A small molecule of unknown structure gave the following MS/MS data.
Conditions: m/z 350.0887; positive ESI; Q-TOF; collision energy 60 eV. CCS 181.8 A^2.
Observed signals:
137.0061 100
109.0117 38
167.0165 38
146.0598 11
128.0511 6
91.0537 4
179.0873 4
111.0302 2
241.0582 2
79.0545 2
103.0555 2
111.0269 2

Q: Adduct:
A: [M+H]+
Q: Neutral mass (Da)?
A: 349.0806
Q: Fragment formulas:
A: 167.0165 C8H7O2S+; 146.0598 C9H8NO+; 137.0061 C7H5OS+; 128.0511 C9H6N+; 109.0117 C6H5S+; 91.0537 C7H7+
Q: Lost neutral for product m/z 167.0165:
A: C9H13NOS
Q: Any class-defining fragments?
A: 91.0537 = benzyl/tropylium
Q: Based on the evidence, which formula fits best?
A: C17H19NO3S2
Q: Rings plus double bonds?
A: 9
Q: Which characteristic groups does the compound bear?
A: amide; benzene ring; thiophene
Q: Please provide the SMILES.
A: Cc1c(CS(C)=O)cccc1NC(=O)c1cc2c(s1)CCOC2
Q: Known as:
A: N-[3-(methanesulfinylmethyl)-2-methylphenyl]-4H,6H,7H-thieno[3,2-c]pyran-2-carboxamide
